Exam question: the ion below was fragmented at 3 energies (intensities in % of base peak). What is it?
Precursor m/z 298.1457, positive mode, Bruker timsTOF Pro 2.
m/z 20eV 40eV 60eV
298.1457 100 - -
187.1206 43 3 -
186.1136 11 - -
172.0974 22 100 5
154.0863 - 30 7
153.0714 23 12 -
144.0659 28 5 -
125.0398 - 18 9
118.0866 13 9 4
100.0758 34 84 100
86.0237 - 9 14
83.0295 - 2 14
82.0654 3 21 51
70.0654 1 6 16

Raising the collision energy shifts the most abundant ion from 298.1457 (C15H21FNO4+) to 100.0758 (C5H10NO+).
Ion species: [M+H]+
Deduce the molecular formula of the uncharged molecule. C15H20FNO4
Structure, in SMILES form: CCC(Oc1ccccc1F)C(=O)N1CCC(O)(CO)C1
